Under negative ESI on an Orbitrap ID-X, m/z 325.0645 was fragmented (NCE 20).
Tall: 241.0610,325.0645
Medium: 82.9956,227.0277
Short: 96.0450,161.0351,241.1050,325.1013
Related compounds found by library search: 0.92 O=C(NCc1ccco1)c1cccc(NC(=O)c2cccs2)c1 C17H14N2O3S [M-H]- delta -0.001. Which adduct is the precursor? [M-H]-. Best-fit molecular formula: C17H14N2O3S. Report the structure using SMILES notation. c1ccsc1C(=O)Nc1ccccc1C(=O)NCc1ccco1.
